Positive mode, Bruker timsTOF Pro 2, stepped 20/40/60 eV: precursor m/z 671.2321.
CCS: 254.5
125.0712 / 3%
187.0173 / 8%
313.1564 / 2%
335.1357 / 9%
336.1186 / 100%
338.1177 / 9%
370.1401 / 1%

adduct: [2M+H]+
neutral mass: 335.1115
formula: C13H19F2N3O3S
fragments: 187.0173 C6H7N2O3S+
smiles: O=S(=O)(NCC1CCCCC1(F)F)c1cnn2c1OCCC2
